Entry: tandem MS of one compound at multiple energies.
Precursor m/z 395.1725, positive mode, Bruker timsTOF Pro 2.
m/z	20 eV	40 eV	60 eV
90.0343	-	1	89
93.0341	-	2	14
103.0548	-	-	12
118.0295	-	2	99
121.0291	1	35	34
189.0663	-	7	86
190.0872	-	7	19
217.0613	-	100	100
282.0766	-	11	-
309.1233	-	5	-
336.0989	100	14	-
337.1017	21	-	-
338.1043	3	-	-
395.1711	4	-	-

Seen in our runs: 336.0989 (C18H14N3O4+) tops the low-energy scan, 217.0613 (C11H9N2O3+) tops the high-energy scan.
Adduct: [M+H]+
Fragments: 336.0989 C18H14N3O4+; 217.0613 C11H9N2O3+; 190.0872 C11H12NO2+; 189.0663 C10H9N2O2+; 118.0295 C7H4NO+; 90.0343 C6H4N+
Formula: C21H22N4O4
Smiles: CCCNC(=O)c1ccc(NC(=O)c2cccc(-c3nnc(COC)o3)c2)cc1
Name: 3-[5-(methoxymethyl)-1,3,4-oxadiazol-2-yl]-N-[4-(propylcarbamoyl)phenyl]benzamide
